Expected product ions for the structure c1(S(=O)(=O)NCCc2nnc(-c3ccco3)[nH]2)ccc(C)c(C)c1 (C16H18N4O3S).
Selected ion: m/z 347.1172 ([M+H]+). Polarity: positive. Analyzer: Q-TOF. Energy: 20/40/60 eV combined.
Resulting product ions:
strong, over 30%: m/z 105.070 [C8H9+] 347.118 [C16H19N4O3S+]
medium, 5 to 30%: m/z 77.039 [C6H5+] 79.055 103.055 [C8H7+] 149.060 153.038 [C8H9OS+] 162.067 [C8H8N3O+] 175.062 [C8H7N4O+] 176.070
weak, up to 5%: m/z 134.072 [C7H8N3+] 148.051 [C7H6N3O+] 169.033 [C8H9O2S+] 177.077 [C8H9N4O+] 241.040
Collision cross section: 182.3
